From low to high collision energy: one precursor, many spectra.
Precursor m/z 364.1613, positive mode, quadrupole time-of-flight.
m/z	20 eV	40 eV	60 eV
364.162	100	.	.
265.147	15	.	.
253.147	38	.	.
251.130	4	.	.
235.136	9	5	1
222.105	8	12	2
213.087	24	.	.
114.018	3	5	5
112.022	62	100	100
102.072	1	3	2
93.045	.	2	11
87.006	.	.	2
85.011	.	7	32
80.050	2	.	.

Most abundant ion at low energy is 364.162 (C17H23FN5OS+); at high energy it is 112.022 (C5H6NS+).
PRECURSOR_TYPE: [M+H]+
Assigned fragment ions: 265.147 C13H18FN4O+, 222.105 C11H13FN3O+, 213.087 C10H14FN2S+, 112.022 C5H6NS+, 93.045 C5H5N2+
Provide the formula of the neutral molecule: C17H22FN5OS
Identify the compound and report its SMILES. Cc1cnc(C(=O)N(C)CC2CC(F)CN2Cc2scnc2C)cn1
